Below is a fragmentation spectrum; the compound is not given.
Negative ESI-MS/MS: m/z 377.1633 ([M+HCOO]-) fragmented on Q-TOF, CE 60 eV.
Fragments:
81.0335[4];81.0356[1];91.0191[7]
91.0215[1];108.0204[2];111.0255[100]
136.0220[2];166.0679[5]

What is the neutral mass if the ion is [M+HCOO]-? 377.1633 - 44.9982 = 332.1651 Da.
40 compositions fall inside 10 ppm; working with C17H21FN4O2 (+0.7 ppm; RDBE 9).
The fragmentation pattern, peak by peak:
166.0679 C9H9FNO-, loss of C9H13N3O3
111.0255 C6H4FO-, loss of C12H18N4O3
91.0191 C6H3O-, loss of C12H19FN4O3
Candidate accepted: CC(C)(C)n1cc(NC(=O)NC2CCOc3ccc(F)cc32)cn1, C17H21FN4O2.
